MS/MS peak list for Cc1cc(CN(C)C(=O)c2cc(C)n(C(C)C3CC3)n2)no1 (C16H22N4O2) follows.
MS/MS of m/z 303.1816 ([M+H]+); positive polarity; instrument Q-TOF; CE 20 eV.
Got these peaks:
69.071 = 5 / 109.040 = 31 / 127.087 = 17 / 152.082 = 24 / 177.103 = 52 / 235.119 = 100 / 303.182 = 16
